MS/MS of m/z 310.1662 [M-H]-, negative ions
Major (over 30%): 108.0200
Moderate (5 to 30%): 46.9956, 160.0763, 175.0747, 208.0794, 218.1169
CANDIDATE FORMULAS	C11H26ClN5O3 (+3.4 ppm), C17H21N5O (-3.6 ppm), C9H23ClFN9 (-4.6 ppm); 10 CHNOPSFCl formulas within 5 ppm
FORMULA	C17H21N5O
RDBE	10
SMILES	NC1CC2CC(C(=O)Nc3cnn(Cc4cccnc4)c3)CC12
INSTRUMENT	Orbitrap ID-X
COLLISION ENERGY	NCE 45%
